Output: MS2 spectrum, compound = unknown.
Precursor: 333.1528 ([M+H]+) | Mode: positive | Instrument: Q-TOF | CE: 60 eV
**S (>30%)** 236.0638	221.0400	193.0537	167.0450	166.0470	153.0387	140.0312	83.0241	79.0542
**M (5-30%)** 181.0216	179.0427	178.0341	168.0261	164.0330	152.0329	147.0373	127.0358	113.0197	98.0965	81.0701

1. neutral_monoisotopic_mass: 332.1449
2. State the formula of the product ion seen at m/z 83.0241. C3H3N2O+
3. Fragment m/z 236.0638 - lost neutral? C6H11N
4. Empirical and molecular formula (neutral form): C17H18F2N4O
5. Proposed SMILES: Cn1nc(-c2cc(F)cc(F)c2)cc1NC(=O)N1CCCC2CC21
